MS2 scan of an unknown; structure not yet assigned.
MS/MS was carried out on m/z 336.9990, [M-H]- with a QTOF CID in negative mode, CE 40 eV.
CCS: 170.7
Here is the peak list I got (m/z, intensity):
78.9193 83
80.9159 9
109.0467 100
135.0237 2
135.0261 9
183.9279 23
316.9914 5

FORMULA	C14H12BrFN2O2
SMILES	Cn1cc(NC(=O)Cc2ccccc2F)cc(Br)c1=O
